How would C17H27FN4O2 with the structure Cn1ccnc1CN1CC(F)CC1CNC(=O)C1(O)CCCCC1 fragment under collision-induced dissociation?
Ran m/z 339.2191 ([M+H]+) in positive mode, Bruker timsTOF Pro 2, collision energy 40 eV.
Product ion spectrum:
{94.066 , 0.07; 95.061 , 1.00; 99.082 , 0.04 "C6H11O+"; 111.092 , 0.03 "C6H11N2+"; 114.072 , 0.04 "C6H9FN+"; 131.099 , 0.09 "C6H12FN2+"; 237.161 , 0.03 "C13H21N2O2+"; 257.167 , 0.19 "C13H22FN2O2+"}
